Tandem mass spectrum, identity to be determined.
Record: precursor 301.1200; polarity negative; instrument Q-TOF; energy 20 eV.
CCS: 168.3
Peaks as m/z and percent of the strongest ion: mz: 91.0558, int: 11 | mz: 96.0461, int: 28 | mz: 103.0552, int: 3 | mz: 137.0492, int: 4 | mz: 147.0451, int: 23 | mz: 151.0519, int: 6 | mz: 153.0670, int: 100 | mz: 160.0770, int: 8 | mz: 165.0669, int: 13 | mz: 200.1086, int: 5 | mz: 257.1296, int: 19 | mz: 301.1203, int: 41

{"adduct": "[M-H]-", "neutral_losses": "CO2 (carbon dioxide) to 257.1296", "formula": "C16H18N2O4", "smiles": "Cc1noc(C)c1C(=O)N(C)C(Cc1ccccc1)C(=O)O"}
